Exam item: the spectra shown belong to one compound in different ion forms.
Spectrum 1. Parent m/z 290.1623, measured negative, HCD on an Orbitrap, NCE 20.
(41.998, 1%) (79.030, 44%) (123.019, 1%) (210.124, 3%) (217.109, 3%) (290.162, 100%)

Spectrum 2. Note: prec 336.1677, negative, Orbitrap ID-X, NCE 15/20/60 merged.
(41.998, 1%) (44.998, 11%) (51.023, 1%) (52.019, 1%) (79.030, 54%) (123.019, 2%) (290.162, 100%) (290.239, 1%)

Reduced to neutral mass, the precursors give 291.1696 from 290.1623 as [M-H]-, 291.1695 from 336.1677 as [M+HCOO]-.
Question: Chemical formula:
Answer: C14H21N5O2
Question: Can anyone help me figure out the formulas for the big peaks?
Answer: from the [M-H]- precursor, 79.030 C4H3N2-
Question: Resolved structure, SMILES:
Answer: CN(C)C(=O)CN1CCC(NC(=O)c2ccnnc2)CC1
